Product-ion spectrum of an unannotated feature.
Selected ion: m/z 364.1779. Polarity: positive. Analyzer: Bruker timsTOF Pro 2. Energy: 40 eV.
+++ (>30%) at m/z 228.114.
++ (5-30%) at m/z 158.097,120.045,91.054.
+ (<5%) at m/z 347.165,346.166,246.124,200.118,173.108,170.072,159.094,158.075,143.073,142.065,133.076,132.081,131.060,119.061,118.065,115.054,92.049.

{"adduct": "[M+H]+", "formula": "C20H21N5O2", "groups": "amide, benzene ring", "name": "N-(4-carbamoylphenyl)-5-methyl-1-[2-(propan-2-yl)phenyl]-1H-1,2,4-triazole-3-carboxamide", "smiles": "Cc1nc(C(=O)Nc2ccc(C(N)=O)cc2)nn1-c1ccccc1C(C)C"}
